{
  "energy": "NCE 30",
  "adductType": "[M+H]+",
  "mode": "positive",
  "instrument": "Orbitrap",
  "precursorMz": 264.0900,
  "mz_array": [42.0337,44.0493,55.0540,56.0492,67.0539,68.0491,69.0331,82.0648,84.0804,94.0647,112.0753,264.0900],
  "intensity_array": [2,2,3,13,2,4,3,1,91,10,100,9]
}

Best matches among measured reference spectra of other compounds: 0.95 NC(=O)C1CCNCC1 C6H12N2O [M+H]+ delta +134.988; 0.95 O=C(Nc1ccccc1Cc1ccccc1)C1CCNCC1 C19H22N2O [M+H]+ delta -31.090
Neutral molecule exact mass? 263.0825
So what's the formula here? C13H14ClN3O
Assigned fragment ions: 84.0804 C5H10N+, 68.0491 C4H6N+, 56.0492 C3H6N+
Give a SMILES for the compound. Clc1ccc(-c2noc(C3CCNCC3)n2)cc1
